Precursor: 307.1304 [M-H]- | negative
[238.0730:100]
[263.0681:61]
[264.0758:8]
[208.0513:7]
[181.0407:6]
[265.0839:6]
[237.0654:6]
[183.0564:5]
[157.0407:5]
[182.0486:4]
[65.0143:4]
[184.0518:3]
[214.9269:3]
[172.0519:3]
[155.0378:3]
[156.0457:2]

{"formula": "C16H16N6O", "fragments": "265.0839 C13H9N6O-; 264.0758 C13H8N6O-; 263.0681 C13H7N6O-", "smiles": "CC(C)n1nc(-c2cc3cc(O)ccc3[nH]2)c2c(N)ncnc21", "instrument": "Orbitrap ID-X", "collision_energy": "60% (normalized)"}
